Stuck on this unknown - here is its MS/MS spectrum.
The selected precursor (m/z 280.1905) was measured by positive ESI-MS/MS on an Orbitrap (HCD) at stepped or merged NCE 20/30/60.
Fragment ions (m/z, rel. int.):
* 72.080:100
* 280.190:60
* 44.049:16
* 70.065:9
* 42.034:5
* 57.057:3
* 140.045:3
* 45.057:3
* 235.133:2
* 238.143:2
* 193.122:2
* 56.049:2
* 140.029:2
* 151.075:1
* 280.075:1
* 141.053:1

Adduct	[M+H]+
Formula	C16H25NO3
Name	Moxisylyte
Smiles	CC(=O)Oc1cc(C(C)C)c(OCCN(C)C)cc1C
